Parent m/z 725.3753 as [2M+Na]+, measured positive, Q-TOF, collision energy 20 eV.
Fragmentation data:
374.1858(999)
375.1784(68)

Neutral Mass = 351.1947
Formula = C21H25N3O2
